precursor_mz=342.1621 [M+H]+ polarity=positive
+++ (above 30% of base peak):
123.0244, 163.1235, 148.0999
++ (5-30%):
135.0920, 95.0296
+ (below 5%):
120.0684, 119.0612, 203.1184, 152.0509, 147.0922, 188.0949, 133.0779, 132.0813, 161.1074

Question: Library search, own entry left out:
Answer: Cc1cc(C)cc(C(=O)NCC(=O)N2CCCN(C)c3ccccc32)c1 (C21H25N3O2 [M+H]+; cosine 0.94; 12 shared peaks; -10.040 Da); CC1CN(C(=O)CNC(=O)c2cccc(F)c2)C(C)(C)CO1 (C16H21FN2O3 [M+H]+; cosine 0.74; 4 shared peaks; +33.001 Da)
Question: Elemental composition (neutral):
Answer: C19H20FN3O2
Question: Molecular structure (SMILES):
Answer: Fc1ccc(C(=O)NCC(=O)N2CCCN(C)c3ccccc32)cc1
Question: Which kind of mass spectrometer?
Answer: Bruker timsTOF Pro 2
Question: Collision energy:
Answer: 40 eV
Question: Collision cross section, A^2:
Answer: 179.1
